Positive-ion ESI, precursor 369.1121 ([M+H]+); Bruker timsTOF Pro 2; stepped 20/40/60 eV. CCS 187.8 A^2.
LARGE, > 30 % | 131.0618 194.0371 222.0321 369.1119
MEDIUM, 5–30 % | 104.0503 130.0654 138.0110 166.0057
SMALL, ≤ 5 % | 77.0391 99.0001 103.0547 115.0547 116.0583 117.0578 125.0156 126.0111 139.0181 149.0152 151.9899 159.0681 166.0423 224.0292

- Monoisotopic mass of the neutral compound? 368.1040
- Elemental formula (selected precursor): C19H18ClN4O2+
- Fragment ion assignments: 222.0321 C11H9ClNO2+, 194.0371 C10H9ClNO+, 166.0057 C8H5ClNO+, 139.0181 C10H3O+, 138.0110 C7H5ClN+, 130.0654 C9H8N+, 117.0578 C8H7N+, 104.0503 C7H6N+
- Peak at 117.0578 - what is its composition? C8H7N+
- From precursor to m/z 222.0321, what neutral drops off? C8H9N3
- List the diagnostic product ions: 77.0391 = phenyl
- Molecular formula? C19H17ClN4O2
- Ring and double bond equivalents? 13
- What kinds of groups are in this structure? amide, lactam, benzene ring, imidazole, aryl chloride
- SMILES: [nH]1c(CNC(=O)c2cc(N3CCCC3=O)ccc2Cl)nc2ccccc12
- Proposed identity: N-[(1H-1,3-benzodiazol-2-yl)methyl]-2-chloro-5-(2-oxopyrrolidin-1-yl)benzamide
